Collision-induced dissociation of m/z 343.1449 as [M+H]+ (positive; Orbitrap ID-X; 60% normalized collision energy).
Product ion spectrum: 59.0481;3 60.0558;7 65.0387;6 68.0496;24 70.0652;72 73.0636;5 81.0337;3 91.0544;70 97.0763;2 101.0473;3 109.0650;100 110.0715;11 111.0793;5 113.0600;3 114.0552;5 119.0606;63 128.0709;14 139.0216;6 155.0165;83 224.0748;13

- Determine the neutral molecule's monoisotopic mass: 342.1362
- What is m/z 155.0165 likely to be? C7H7O2S+
- What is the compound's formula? C14H22N4O4S
- What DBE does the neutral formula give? 6
- Name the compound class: Carboxylic acids and derivatives / Amino acids, peptides, and analogues
- What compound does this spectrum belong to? Tame
- Deduced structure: COC(=O)C(CCCN=C(N)N)NS(=O)(=O)c1ccc(C)cc1
